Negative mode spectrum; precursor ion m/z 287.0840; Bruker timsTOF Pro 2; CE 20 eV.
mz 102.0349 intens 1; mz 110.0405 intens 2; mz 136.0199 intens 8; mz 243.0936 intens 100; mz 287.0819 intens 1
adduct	[M-H]-
neutral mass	288.0910
formula	C15H13FN2O3
precursor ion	C15H12FN2O3-
neutral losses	CO2 (carbon dioxide) to 243.0936
smiles	CNc1ccccc1C(=O)Nc1ccc(F)c(C(=O)O)c1
